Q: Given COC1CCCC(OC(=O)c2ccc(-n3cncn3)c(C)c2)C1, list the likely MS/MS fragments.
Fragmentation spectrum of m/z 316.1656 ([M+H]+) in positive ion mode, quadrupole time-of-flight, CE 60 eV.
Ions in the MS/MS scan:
[77.0393,486](C6H5+) [79.0551,211](C6H7+) [89.0393,138](C7H5+) [91.0550,253](C7H7+) [106.0658,169] [107.0500,637](C7H7O+) [116.0500,124] [118.0585,312] [131.0609,259] [133.0766,298] [135.0448,279](C8H7O2+) [204.0775,1000](C10H10N3O2+)
